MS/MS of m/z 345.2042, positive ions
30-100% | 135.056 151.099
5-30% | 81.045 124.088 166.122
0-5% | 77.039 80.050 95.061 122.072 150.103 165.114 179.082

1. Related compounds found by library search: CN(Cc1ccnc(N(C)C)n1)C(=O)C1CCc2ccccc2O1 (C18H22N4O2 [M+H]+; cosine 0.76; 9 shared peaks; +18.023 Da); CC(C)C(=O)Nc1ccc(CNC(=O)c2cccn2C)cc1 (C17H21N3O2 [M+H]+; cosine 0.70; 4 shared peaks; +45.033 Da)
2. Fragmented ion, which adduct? [M+H]+
3. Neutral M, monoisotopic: 344.1961
4. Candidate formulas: C17H24N6O2 (+2.5 ppm), C14H28ClF3N4 (+4.3 ppm), C17H26F6 (+8.9 ppm); 38 CHNOPSFCl formulas within 10 ppm
5. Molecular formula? C17H24N6O2
6. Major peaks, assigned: 179.082 C9H11N2O2+, 151.099 C7H11N4+, 135.056 C7H7N2O+, 124.088 C6H10N3+, 122.072 C6H8N3+, 81.045 C4H5N2+
7. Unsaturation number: 9
8. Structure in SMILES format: CC1Cc2c(C(=O)N(C)Cc3ccnc(N(C)C)n3)n[nH]c2C(C)O1
9. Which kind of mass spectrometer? Bruker timsTOF Pro 2
10. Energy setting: 60 eV
11. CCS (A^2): 191.4
